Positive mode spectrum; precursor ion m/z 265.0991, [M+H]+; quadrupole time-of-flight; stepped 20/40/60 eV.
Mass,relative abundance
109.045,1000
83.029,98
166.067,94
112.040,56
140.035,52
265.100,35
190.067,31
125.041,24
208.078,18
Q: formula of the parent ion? C13H14FN2O3+
Can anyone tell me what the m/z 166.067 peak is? C9H9FNO+
Which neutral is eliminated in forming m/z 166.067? C4H5NO2
Any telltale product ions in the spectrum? 109.045 = fluorobenzyl
Neutral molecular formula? C13H13FN2O3
Degree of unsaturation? 8
Connectivity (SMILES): c1cccc(CNC(=O)COc2cc(C)on2)c1F
